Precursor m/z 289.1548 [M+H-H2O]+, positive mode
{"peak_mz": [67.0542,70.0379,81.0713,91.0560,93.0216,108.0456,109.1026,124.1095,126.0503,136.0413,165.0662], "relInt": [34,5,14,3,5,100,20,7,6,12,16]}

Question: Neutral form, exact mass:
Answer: 306.1580
Question: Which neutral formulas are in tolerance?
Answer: C16H22N2O4 (+0.4 ppm), C11H23ClN6O2 (+3.2 ppm), C17H18N6 (-3.9 ppm), C14H27FN2S2 (-6.1 ppm); 25 CHNOPSFCl formulas within 10 ppm
Question: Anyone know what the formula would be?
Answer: C16H22N2O4
Question: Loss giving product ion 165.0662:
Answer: C8H12O
Question: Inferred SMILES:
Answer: COc1ccnc(C(=O)NCC(C(=O)O)C2CCCCC2)c1
Question: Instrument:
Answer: Bruker timsTOF Pro 2
Question: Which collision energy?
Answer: 40 eV
Question: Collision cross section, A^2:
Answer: 169.9
